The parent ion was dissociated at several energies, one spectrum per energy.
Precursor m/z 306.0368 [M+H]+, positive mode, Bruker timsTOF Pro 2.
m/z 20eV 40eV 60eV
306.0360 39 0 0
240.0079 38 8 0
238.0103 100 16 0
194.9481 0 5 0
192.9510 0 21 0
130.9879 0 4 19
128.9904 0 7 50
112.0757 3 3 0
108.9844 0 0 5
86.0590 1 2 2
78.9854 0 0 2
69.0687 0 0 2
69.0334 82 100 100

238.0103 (C8H10ClFNO2S+) is most intense at low collision energy but is overtaken by 69.0334 (C4H5O+) at high collision energy.
Question: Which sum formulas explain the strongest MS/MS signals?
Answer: 238.0103 C8H10ClFNO2S+; 128.9904 C6H3ClF+; 69.0334 C4H5O+
Question: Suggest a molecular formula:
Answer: C12H13ClFNO3S
Question: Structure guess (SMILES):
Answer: O=C(NCCS(=O)(=O)c1ccc(Cl)c(F)c1)C1CC1
Question: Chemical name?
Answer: N-[2-(4-chloro-3-fluorobenzenesulfonyl)ethyl]cyclopropanecarboxamide
